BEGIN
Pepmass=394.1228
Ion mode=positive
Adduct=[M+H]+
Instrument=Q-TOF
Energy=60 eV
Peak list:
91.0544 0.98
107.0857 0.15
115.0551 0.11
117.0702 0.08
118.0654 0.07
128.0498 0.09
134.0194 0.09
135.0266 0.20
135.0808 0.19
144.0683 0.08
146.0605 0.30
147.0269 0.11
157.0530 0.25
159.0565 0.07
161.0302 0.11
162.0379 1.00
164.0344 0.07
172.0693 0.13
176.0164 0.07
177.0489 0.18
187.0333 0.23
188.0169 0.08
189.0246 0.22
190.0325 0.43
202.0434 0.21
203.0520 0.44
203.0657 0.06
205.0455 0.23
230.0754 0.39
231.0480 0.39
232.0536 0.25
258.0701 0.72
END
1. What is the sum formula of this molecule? C21H19N3O3S
2. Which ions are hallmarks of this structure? 91.0544 = benzyl/tropylium
3. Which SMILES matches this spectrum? Cc1cccc(OC(C)C(=O)Nc2nc(-c3ccc4c(c3)CC(=O)N4)cs2)c1
